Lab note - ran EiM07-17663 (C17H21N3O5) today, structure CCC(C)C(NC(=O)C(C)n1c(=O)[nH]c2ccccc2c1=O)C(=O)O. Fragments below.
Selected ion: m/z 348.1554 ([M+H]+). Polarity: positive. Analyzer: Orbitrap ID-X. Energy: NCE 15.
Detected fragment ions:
86.0962 5 C5H12N+
132.1018 20 C6H14NO2+
189.0659 19 C10H9N2O2+
217.0608 100 C11H9N2O3+
